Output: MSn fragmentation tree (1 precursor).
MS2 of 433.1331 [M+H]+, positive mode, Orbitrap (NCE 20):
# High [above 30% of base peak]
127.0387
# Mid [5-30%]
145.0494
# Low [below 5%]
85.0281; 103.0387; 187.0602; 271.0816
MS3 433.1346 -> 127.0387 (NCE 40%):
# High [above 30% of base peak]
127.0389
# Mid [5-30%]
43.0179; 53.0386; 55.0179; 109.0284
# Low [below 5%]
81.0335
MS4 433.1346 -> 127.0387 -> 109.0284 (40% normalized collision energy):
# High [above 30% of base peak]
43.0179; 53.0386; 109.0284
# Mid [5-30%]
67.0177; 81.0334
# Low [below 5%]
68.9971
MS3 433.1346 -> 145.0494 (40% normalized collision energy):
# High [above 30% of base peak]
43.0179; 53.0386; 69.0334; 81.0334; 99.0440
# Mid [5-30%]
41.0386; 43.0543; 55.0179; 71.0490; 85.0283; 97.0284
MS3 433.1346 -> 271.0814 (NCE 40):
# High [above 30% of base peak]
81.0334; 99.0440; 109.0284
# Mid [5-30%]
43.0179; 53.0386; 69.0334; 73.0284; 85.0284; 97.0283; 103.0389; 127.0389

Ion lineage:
C18H25O12+ -(C12H18O9)-> C6H7O3+ -(H2O)-> C6H5O2+
C18H25O12+ -(C12H16O8)-> C6H9O4+
C18H25O12+ -(C6H10O5)-> C12H15O7+
formula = C18H24O12
class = Saccharolipids
name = Licoagroside B
smiles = Cc1occc(=O)c1OC1OC(COC(=O)CC(C)(O)CC(=O)O)C(O)C(O)C1O
main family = Fabaceae
